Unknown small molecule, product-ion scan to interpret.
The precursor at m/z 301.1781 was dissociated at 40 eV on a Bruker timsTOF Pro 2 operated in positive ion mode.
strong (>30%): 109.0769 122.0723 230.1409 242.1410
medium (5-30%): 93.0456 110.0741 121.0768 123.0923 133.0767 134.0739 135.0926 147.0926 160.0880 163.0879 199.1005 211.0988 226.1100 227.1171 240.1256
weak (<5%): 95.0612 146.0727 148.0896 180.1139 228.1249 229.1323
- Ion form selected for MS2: [M+H]+
- Mass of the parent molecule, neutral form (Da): 300.1699
- formula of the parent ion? C15H21N6O+
- Which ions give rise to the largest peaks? 242.1410 C13H16N5+, 230.1409 C12H16N5+, 163.0879 C9H11N2O+, 160.0880 C9H10N3+, 133.0767 C8H9N2+, 122.0723 C6H8N3+, 121.0768 C7H9N2+, 109.0769 C6H9N2+
- Which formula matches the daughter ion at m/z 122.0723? C6H8N3+
- Neutral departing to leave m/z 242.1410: C2H5NO
- Suggest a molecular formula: C15H20N6O
- What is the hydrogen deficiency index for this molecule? 9
- What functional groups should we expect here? amide, aniline nitrogen, pyrrolidine, pyrazole, pyrimidine
- SMILES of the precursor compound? Cc1cnc(N2CC(C(N)=O)C(c3cnn(C)c3C)C2)nc1
- What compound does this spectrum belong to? (3R,4S)-4-(1,5-dimethyl-1H-pyrazol-4-yl)-1-(5-methylpyrimidin-2-yl)pyrrolidine-3-carboxamide
